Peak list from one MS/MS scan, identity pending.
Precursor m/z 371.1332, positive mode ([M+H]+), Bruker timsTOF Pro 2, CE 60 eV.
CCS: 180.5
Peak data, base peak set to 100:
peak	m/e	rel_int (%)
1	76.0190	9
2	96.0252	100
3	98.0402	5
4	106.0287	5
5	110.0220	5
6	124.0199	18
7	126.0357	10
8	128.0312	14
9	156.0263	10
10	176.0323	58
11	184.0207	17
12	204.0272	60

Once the [M+H]+ adduct is accounted for, M = 371.1332 - 1.0073 = 370.1259 Da.
Accurate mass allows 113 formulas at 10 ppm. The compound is C16H17F3N4O3 (+1.8 ppm, 9 rings plus double bonds).
Fragment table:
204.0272 C8H5F3NO2+, loss of C8H13N3O
184.0207 C8H4F2NO2+, loss of C8H14FN3O
176.0323 C7H5F3NO+, loss of C9H13N3O2
106.0287 C6H4NO+, loss of C10H14F3N3O2
Fragments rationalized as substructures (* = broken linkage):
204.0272 *C(=O)c1cccnc1OCC(F)(F)F
176.0323 *c1cccnc1OCC(F)(F)F
What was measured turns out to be Cc1noc(C2CCN(C(=O)c3cccnc3OCC(F)(F)F)CC2)n1, i.e. C16H17F3N4O3.
